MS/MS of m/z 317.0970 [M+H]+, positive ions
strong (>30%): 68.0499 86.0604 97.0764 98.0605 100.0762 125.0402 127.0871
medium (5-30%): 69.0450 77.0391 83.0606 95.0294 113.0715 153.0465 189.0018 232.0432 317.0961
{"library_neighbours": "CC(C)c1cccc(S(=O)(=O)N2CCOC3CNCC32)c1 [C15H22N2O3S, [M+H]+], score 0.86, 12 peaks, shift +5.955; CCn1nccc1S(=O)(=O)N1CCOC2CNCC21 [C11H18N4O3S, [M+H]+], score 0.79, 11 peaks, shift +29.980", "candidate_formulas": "C13H14F6O2 (-0.2 ppm), C13H17FN2O4S (+1.3 ppm), C15H15F3O4 (-8.0 ppm); 65 CHNOPSFCl formulas within 10 ppm", "formula": "C13H17FN2O4S", "precursor_ion": "C13H18FN2O4S+", "fragments": "125.0402 C7H6FO+; 98.0605 C5H8NO+; 86.0604 C4H8NO+", "groups": "methoxy; secondary amine; sulfonamide; benzene ring; morpholine; pyrrolidine; aryl fluoride", "smiles": "COc1cc(S(=O)(=O)N2CCOC3CNCC32)ccc1F", "instrument": "Bruker timsTOF Pro 2", "collision_energy": "40 eV", "ccs": "174.6"}
